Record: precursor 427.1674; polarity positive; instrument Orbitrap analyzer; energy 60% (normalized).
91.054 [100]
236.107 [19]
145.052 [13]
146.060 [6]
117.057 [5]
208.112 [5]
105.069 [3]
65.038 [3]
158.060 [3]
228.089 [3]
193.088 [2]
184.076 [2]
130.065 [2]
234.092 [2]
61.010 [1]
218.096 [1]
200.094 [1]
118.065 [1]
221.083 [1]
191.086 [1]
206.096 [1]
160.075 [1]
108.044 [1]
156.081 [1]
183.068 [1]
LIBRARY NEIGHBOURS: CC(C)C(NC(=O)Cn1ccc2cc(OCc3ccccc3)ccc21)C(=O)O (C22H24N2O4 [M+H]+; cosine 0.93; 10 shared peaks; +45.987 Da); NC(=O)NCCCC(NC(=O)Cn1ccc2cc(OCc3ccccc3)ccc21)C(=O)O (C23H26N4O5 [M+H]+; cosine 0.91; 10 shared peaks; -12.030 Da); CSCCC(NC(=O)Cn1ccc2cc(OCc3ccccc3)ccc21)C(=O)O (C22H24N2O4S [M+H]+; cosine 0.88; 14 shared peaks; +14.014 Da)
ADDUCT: [M+H]+
NEUTRAL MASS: 426.1613
FORMULA: C23H26N2O4S
FRAGMENTS: 236.107 C16H14NO+, 146.060 C9H8NO+, 145.052 C9H7NO+, 117.057 C8H7N+, 91.054 C7H7+
CLASS: Organic acids and derivatives > Carboxylic acids and derivatives > Amino acids, peptides, and analogues
GROUPS: ester, amide, methoxy, thioether, benzene ring, indole
SMILES: COC(=O)C(CCSC)NC(=O)Cn1ccc2cc(OCc3ccccc3)ccc21
